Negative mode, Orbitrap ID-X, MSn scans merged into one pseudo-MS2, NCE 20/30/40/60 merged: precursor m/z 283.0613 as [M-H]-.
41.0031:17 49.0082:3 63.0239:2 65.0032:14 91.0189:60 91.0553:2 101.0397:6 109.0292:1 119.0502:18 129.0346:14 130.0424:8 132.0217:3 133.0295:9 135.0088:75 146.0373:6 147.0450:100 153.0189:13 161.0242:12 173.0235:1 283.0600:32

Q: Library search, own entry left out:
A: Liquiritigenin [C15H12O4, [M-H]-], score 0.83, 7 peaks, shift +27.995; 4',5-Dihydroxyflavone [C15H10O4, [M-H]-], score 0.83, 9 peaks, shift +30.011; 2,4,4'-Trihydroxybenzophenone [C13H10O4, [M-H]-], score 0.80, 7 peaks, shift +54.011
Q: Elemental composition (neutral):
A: C16H12O5
Q: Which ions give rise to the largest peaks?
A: 161.0242 C9H5O3-; 147.0450 C9H7O2-; 135.0088 C7H3O3-; 133.0295 C8H5O2-; 129.0346 C9H5O-; 119.0502 C8H7O-; 91.0189 C6H3O-; 65.0032 C4HO-
Q: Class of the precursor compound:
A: Homoisoflavonoids
Q: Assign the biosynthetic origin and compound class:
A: Shikimates and Phenylpropanoids / Flavonoids
Q: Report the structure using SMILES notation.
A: Oc1ccc2c(c1)OCC(=Cc1ccc(O)c(O)c1)C2=O
Q: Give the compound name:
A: Sappanone a
Q: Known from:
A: Biancaea sappan, Biancaea decapetala
